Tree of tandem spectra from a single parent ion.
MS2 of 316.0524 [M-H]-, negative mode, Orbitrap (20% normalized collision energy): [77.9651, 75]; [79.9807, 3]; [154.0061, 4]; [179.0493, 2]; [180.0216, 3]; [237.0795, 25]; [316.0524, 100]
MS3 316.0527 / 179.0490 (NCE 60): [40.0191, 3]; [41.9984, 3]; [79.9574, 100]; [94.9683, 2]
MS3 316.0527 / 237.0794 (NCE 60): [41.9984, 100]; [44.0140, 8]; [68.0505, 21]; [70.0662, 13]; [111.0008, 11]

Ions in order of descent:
C12H15ClN3O3S-, minus HNO2S gives C12H14ClN2O-
Provide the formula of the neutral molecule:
C12H16ClN3O3S
SMILES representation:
NS(=O)(=O)N1CCCN(C(=O)c2ccc(Cl)cc2)CC1
